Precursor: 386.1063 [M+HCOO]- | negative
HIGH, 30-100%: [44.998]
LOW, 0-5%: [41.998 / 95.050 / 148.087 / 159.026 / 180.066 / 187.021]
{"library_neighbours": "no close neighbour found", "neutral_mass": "341.1086", "formula": "C19H19NO3S", "smiles": "Cc1cc(C(=O)NCC(O)c2ccc(-c3ccsc3)cc2)c(C)o1", "instrument": "Orbitrap ID-X", "collision_energy": "NCE 60"}
